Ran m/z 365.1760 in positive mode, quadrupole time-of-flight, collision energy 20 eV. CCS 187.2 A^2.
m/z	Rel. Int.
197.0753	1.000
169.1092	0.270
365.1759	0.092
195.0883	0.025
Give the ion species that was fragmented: [M+H]+. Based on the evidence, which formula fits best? C16H24N6O2S. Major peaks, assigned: 197.0753 C9H13N2OS+, 169.1092 C7H13N4O+. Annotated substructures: urea; piperidine; thiazole. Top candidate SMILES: Cc1nc(CC(C)C)c(NC(=O)N2CCC(n3cn[nH]c3=O)CC2)s1.
